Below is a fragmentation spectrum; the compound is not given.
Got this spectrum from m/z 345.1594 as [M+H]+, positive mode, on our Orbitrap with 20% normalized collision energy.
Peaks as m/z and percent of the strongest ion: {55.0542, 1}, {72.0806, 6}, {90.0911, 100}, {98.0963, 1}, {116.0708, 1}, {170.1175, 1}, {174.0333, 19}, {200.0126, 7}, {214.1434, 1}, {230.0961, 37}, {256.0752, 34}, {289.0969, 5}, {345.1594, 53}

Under [M+H]+, neutral M equals 345.1594 - 1.0073 = 344.1521 Da.
Elemental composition C14H24N4O4S (+0.9 ppm, RDBE 5), picked from 32 formulas within 5 ppm.
Breaking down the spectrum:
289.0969 C10H17N4O4S+, loss of butene (C4H8)
256.0752 C10H14N3O3S+, loss of C4H11NO
230.0961 C9H16N3O2S+, loss of C5H9NO2
200.0126 C6H6N3O3S+, loss of C8H19NO
174.0333 C5H8N3O2S+, loss of C9H17NO2
90.0911 C4H12NO+, loss of C10H13N3O3S
72.0806 C4H10N+, loss of C10H15N3O4S
Cleaved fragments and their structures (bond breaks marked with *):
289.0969 *NS(=O)(=O)c1ccc(NC(=O)NC(CC)CO)nc1
256.0752 *C(=O)Nc1ccc(S(=O)(=O)NC(C)(C)C)cn1
230.0961 *Nc1ccc(S(=O)(=O)NC(C)(C)C)cn1
174.0333 *Nc1ccc(S(=O)(=O)N*)cn1
Our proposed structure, CCC(CO)NC(=O)Nc1ccc(S(=O)(=O)NC(C)(C)C)cn1, matches the formula C14H24N4O4S.
